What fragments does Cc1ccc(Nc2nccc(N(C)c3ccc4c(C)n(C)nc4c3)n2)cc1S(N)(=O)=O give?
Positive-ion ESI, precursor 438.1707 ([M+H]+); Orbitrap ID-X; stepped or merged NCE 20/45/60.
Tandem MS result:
438.1711 = 1.00 C21H24N7O2S+ / 357.1821 = 0.96 C21H21N6+ / 342.1587 = 0.13 C20H18N6+ / 341.1513 = 0.14 C20H17N6+ / 328.1557 = 0.09 C20H18N5+ / 327.1357 = 0.13 / 326.1399 = 0.05 C20H16N5+ / 302.1405 = 0.06 / 301.1335 = 0.04 / 211.1102 = 0.05 / 210.1026 = 0.04 / 198.1025 = 0.04 C12H12N3+ / 184.0868 = 0.12 C11H10N3+ / 174.1024 = 0.05 C10H12N3+ / 83.0600 = 0.04 / 56.0493 = 0.12
